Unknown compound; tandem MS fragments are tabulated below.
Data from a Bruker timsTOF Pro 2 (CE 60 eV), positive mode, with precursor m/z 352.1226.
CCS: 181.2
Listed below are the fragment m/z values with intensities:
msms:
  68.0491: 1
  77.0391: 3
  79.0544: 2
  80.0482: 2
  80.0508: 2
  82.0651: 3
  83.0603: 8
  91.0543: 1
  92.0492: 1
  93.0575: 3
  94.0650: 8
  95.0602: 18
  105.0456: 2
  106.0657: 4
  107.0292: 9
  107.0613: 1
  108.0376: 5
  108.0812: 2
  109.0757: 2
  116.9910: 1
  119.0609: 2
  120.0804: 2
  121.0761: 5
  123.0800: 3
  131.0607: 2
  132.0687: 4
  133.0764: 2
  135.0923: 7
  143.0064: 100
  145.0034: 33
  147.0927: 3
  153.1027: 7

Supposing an [M+H]+ ion, M works out to 352.1226 - 1.0073 = 351.1153 Da.
Candidates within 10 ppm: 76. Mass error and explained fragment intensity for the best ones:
C17H19ClFN3O2 +1.0 ppm, 100%
C10H19ClFN9S -1.0 ppm, 100%
C16H19FN3O3P +1.5 ppm, 100%
C13H17F4N5S +3.5 ppm, 100%
The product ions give C17H19ClFN3O2 and C13H17F4N5S the same support; formula: C17H19ClFN3O2 (+1.0 ppm, RDBE 9).
Top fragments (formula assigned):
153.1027 C8H13N2O+, loss of C9H7ClFNO
143.0064 C7H5ClF+, loss of C10H15N3O2
132.0687 C8H8N2+, loss of C9H12ClFNO2
121.0761 C7H9N2+, loss of C10H11ClFNO2
108.0376 C7H5F+, loss of C10H15ClN3O2
107.0292 C7H4F+, loss of C10H16ClN3O2
95.0602 C5H7N2+, loss of C12H13ClFNO2
94.0650 C6H8N+, loss of C11H12ClFN2O2
83.0603 C4H7N2+, loss of C13H13ClFNO2
Substructure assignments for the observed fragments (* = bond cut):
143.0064 *Cc1ccc(F)cc1Cl
108.0376 *Cc1ccc(F)cc1*
107.0292 *Cc1ccc(F)cc1*
95.0602 *C(*)c1cnn(C)c1
Taken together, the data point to Cn1cc(C2CN(C(=O)Cc3ccc(F)cc3Cl)CC2CO)cn1 (C17H19ClFN3O2).
Similar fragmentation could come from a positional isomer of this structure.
